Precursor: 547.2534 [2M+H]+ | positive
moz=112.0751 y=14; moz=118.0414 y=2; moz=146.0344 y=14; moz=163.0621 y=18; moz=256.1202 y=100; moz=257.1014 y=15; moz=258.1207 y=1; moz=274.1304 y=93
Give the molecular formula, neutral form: C13H15N5O2. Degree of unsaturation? 9. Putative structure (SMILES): CC1NC(=O)CCC1NC(=O)c1ccc2nc[nH]c2n1. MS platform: Bruker timsTOF Pro 2. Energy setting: 40 eV. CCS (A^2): 224.4.
